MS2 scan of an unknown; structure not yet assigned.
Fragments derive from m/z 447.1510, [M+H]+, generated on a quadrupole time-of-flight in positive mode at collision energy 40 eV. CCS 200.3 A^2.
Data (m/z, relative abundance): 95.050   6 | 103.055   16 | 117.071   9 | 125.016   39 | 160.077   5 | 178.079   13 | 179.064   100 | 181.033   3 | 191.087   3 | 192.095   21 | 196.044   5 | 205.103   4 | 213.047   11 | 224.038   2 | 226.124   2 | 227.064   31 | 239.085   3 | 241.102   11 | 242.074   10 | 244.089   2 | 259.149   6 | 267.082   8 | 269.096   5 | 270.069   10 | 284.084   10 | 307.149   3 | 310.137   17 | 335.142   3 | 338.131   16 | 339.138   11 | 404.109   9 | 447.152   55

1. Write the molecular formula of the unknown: C23H27ClN2O3S
2. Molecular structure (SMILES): CN(C)S(=O)(=O)c1cccc2c1CCN(C(=O)C1(c3ccc(Cl)cc3)CCCC1)C2
